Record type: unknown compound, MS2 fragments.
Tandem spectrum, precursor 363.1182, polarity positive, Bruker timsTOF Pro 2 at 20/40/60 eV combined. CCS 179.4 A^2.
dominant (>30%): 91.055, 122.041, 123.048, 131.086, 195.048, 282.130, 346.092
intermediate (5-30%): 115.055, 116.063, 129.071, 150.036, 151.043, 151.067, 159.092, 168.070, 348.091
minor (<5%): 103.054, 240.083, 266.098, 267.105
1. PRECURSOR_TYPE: [M+H]+
2. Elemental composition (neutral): C18H19FN2O3S
3. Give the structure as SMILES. CN(c1c(F)cccc1C(N)=O)S(=O)(=O)c1ccc2c(c1)CCCC2
